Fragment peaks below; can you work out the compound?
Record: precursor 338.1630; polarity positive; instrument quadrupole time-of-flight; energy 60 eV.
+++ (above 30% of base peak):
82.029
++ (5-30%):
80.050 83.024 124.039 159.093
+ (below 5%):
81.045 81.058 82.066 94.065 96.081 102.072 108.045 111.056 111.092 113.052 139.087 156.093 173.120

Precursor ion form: [M+H]+. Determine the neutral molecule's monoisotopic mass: 337.1550. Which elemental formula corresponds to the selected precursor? C15H21FN5O3+. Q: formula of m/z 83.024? C3H3N2O+. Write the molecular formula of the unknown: C15H20FN5O3. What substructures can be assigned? amide; aniline nitrogen; pyrrolidine. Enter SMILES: C(=O)(c1c(C)noc1C)N(C)CC1CC(F)CN1c1nnc(C)o1.
